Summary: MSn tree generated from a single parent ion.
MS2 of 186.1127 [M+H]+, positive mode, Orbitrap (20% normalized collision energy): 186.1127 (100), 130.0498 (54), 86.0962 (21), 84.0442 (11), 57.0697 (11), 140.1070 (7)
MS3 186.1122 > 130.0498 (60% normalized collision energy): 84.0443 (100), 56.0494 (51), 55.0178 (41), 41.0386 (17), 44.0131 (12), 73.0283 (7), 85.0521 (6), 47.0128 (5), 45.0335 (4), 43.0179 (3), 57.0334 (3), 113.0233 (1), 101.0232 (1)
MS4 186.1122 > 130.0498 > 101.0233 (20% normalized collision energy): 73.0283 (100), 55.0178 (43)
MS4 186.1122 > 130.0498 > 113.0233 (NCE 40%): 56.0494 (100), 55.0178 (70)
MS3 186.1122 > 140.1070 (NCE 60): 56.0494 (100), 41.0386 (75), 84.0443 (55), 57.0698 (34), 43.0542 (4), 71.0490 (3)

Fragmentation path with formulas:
C9H16NO3+ -(C4H8)-> C5H8NO3+ -(CH3N)-> C4H5O3+
C9H16NO3+ -(C4H8)-> C5H8NO3+ -(H3N)-> C5H5O3+
C9H16NO3+ -(CH2O2)-> C8H14NO+
FORMULA	C9H15NO3
SMILES	C(C(C)C)N1CC(C(=O)O)CC1=O
